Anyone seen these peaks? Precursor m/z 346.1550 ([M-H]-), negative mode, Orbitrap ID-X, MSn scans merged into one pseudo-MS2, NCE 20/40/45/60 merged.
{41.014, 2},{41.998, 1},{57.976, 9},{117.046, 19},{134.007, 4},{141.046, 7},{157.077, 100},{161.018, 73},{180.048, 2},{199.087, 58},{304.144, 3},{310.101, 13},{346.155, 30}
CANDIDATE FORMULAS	C16H22ClN7 (-0.7 ppm), C13H25N5O4S (-1.3 ppm), C21H21N3O2 (-3.2 ppm), C12H23FN7O2P (-3.5 ppm), C13H28ClF2N3OS (+3.8 ppm); 24 CHNOPSFCl formulas within 5 ppm
FORMULA	C21H21N3O2
FRAGMENTS	199.087 C12H11N2O-; 157.077 C10H9N2-
SMILES	c1cccc(C(C)NC(=O)c2cc(NC(C)=O)cc3nc(C)ccc23)c1
NAME	7-ACETAMIDO-2-METHYL-N-(1-PHENYLETHYL)QUINOLINE-5-CARBOXAMIDE
